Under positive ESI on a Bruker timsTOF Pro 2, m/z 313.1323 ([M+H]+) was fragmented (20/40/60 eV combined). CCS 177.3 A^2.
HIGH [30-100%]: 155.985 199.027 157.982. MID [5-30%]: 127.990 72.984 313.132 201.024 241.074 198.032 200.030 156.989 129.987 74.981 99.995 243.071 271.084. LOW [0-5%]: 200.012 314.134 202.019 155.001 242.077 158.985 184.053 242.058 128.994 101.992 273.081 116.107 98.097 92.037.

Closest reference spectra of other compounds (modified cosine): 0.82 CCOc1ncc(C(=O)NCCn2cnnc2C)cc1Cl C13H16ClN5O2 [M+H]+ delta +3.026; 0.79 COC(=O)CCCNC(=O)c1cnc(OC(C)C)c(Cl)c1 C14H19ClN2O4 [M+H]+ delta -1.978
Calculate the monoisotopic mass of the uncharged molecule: 312.1241
Formula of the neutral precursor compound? C15H21ClN2O3
Fragment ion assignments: 271.084 C12H16ClN2O3+; 241.074 C11H14ClN2O2+; 199.027 C8H8ClN2O2+; 198.032 C9H9ClNO2+; 155.985 C6H3ClNO2+; 155.001 C6H4ClN2O+; 127.990 C5H3ClNO+; 99.995 C4H3ClN+
Neutral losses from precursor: C3H6 (propene) to 271.084
Inferred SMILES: CC(C)Oc1ncc(C(=O)N2CCOCC2(C)C)cc1Cl
Annotated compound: 4-[5-chloro-6-(propan-2-yloxy)pyridine-3-carbonyl]-3,3-dimethylmorpholine
